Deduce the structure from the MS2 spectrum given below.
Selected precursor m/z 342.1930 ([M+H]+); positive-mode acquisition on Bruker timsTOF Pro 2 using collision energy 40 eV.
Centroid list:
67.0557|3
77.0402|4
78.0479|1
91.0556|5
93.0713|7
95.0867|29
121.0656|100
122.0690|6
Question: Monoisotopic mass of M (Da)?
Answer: 341.1852
Question: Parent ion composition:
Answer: C18H24N5O2+
Question: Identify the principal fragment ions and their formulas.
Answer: 121.0656 C8H9O+; 95.0867 C7H11+; 93.0713 C7H9+; 91.0556 C7H7+; 77.0402 C6H5+
Question: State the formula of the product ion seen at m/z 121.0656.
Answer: C8H9O+
Question: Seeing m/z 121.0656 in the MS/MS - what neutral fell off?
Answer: C10H15N5O
Question: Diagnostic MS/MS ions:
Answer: 121.0656 = methoxybenzyl, 91.0556 = benzyl/tropylium, 77.0402 = phenyl
Question: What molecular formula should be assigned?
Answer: C18H23N5O2
Question: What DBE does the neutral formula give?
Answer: 10
Question: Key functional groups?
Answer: methoxy, urea, benzene ring
Question: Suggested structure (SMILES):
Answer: COc1ccc(Cn2cnc(NC(=O)NC(C3CC3)C3CC3)n2)cc1
